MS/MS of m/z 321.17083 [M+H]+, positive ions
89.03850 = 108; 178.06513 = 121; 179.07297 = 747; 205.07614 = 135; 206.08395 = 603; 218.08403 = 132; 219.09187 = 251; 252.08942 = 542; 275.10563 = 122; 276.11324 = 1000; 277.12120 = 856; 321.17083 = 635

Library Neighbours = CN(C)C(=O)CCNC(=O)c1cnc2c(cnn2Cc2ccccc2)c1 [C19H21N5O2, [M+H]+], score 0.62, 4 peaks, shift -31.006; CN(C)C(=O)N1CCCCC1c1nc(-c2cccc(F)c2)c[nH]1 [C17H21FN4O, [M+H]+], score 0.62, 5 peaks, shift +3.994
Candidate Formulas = C19H20N4O (-0.5 ppm), C19H28S2 (+1.0 ppm), C16H29FOS2 (-2.6 ppm), C14H20F4N4 (+3.6 ppm), C18H24O5 (+3.7 ppm); 16 CHNOPSFCl formulas within 5 ppm
Formula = C19H20N4O
Neutral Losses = C2H7N (dimethylamine or ethylamine) to 276.11324
Groups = lactam; tertiary amine; benzene ring; imidazole
Smiles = CN(C)Cc1ccc(-c2nc3cccc4c3n2CCNC4=O)cc1
Instrument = Orbitrap ID-X, MSn scans merged into one pseudo-MS2
Collision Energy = merged NCE 20/40/45/60
